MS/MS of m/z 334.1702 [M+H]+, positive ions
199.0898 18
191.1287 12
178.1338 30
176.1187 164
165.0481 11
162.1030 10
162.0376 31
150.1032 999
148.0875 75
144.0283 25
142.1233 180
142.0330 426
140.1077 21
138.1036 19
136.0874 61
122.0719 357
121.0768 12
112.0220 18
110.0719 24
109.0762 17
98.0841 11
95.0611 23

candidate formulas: C11H26F2N3O4P (+0.1 ppm), C16H23N5OS (+1.8 ppm), C13H27N5OS2 (-8.3 ppm), C16H28FNOS2 (+9.9 ppm); 34 CHNOPSFCl formulas within 10 ppm
formula: C16H23N5OS
precursor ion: C16H24N5OS+
fragments: 176.1187 C10H14N3+, 162.0376 C9H8NS+, 150.1032 C8H12N3+, 148.0875 C8H10N3+, 142.0330 C6H8NOS+, 136.0874 C7H10N3+, 122.0719 C6H8N3+
groups: methoxy, tertiary amine, thiazole
name: 1-{[2-(methoxymethyl)-1,3-thiazol-4-yl]methyl}-4-(6-methylpyridazin-3-yl)-1,4-diazepane
smiles: COCc1nc(CN2CCCN(c3ccc(C)nn3)CC2)cs1
instrument: Bruker timsTOF Pro 2
collision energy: 40 eV
ccs: 171.7
